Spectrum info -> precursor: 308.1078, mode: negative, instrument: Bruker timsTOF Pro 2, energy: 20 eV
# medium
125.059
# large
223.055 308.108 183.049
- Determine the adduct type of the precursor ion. [M-H]-
- Which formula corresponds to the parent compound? C14H19N3O3S
- Suggested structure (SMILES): c1(CCC)ccc(S(=O)(=O)Nc2nnc(CCC)o2)cc1
- Give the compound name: 4-propyl-N-(5-propyl-1,3,4-oxadiazol-2-yl)benzene-1-sulfonamide
